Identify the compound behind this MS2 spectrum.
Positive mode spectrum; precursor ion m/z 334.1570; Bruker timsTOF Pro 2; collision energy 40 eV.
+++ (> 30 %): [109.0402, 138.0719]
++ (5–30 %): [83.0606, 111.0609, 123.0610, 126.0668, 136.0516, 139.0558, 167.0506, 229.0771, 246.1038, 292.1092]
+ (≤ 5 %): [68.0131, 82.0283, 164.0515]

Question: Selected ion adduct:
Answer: [M+H]+
Question: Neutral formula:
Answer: C17H20FN3O3
Question: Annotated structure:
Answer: Cc1cc(C(NC(=O)c2cn(C(C)C)nc2C)C(=O)O)ccc1F
